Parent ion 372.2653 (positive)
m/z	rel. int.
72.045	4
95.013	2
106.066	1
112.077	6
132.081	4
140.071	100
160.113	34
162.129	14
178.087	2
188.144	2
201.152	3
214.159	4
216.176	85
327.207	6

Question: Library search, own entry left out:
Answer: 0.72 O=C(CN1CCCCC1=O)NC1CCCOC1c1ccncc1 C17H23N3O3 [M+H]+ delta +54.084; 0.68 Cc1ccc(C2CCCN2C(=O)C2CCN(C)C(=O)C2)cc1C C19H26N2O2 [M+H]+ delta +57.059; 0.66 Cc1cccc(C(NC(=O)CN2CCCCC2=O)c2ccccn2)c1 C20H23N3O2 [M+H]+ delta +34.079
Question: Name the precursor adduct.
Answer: [M+H]+
Question: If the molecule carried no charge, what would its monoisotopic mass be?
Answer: 371.2573
Question: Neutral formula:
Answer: C22H33N3O2
Question: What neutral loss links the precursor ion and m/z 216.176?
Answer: C7H12N2O2
Question: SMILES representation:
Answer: CN(C)C(=O)C1CC1C(=O)NC1CCN(c2ccc(C(C)(C)C)cc2)CC1
Question: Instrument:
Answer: Bruker timsTOF Pro 2
Question: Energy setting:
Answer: 40 eV
Question: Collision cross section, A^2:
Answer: 198.3
